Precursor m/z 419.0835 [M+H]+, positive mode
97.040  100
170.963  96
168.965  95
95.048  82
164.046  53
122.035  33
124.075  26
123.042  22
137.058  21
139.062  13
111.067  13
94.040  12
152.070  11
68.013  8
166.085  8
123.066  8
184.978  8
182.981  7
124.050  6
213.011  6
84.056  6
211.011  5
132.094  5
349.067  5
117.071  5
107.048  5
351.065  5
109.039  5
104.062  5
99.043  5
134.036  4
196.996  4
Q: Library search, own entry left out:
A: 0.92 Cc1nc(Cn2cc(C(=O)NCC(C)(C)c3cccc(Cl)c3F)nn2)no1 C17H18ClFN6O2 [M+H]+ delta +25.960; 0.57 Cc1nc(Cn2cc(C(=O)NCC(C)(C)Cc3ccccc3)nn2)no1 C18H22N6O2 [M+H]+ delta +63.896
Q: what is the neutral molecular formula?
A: C17H19BrN6O2
Q: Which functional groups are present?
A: amide; benzene ring; aryl bromide
Q: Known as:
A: N-[2-(3-bromophenyl)-2-methylpropyl]-1-[(5-methyl-1,2,4-oxadiazol-3-yl)methyl]-1H-1,2,3-triazole-4-carboxamide
Q: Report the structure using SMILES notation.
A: N(CC(C)(C)c1cccc(Br)c1)C(=O)c1cn(Cc2noc(C)n2)nn1
Q: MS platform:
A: Bruker timsTOF Pro 2
Q: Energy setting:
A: 40 eV
Q: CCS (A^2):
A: 189.8
